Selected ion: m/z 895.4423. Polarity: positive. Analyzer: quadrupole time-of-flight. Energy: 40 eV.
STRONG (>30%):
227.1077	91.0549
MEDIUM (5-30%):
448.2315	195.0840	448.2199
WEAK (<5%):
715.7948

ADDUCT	[2M+H]+
NEUTRAL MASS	447.2158
FORMULA	C26H29N3O4
FRAGMENTS	227.1077 C15H15O2+; 91.0549 C7H7+
SMILES	c1c(CN(C)C(=O)c2cc(N3CCOCC3)ccn2)ccc(OCc2ccccc2)c1OC
